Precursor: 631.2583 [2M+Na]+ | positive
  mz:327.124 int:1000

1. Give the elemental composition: C15H17FN4O2
2. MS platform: Bruker timsTOF Pro 2
3. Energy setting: 60 eV
4. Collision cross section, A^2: 264.3
